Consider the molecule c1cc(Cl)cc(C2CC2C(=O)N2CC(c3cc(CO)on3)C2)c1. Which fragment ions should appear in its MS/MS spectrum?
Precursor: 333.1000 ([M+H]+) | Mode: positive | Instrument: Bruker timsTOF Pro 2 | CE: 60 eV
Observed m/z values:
above 30% of base peak	144.058 115.055 [C9H7+] 116.062 [C9H8+]
5-30%	161.016 [C10H6Cl+]
below 5%	125.016 [C7H6Cl+] 146.036 143.049 [C10H7O+] 80.050 [C5H6N+] 89.038 [C7H5+] 108.044 [C6H6NO+]
Ion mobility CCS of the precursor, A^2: 183.3
